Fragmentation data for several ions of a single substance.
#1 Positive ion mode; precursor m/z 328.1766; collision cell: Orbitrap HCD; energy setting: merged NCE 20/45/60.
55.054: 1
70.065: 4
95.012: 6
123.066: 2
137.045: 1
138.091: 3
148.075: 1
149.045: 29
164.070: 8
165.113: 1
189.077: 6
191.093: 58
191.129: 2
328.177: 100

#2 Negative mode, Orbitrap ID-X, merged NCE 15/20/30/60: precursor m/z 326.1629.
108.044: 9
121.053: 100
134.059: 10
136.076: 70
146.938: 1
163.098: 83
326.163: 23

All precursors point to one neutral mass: 327.1693 from 328.1766 as [M+H]+, 327.1702 from 326.1629 as [M-H]-.
Formula	C17H21N5O2
Fragments	from the [M-H]- precursor, 163.098 C8H11N4-, 136.076 C8H10NO-, 134.059 C6H6N4-, 108.044 C4H4N4-
Smiles	COc1ccc(C)cc1NC(=O)Nc1cnc(N2CCCC2)nc1
